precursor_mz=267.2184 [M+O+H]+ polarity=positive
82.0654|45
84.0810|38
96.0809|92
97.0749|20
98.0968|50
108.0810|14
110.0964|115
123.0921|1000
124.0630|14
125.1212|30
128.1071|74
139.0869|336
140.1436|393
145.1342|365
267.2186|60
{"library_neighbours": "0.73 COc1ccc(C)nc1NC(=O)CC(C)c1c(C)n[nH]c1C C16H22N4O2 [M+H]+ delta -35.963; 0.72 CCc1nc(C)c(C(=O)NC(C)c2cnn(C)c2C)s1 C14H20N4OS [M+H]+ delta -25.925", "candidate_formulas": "C14H26N4 (+1.8 ppm), C11H27FN4O (-2.7 ppm)", "formula": "C14H26N4", "smiles": "CCN1CCC(CNCc2c(C)nn(C)c2C)C1", "instrument": "Bruker timsTOF Pro 2", "collision_energy": "stepped 20/40/60 eV", "ccs": "161.8"}
